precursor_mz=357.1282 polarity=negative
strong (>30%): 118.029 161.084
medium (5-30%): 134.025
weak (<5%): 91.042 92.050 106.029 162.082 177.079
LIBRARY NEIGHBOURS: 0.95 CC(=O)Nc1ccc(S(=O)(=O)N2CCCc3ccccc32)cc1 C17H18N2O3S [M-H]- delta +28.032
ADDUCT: [M-H]-
NEUTRAL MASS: 358.1351
FORMULA: C19H22N2O3S
SMILES: CC(C)C(=O)Nc1ccc(S(=O)(=O)N2CCCc3ccccc32)cc1
NAME: 2-methyl-N-[4-(1,2,3,4-tetrahydroquinoline-1-sulfonyl)phenyl]propanamide
INSTRUMENT: Bruker timsTOF Pro 2
COLLISION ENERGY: 60 eV
CCS: 209.4
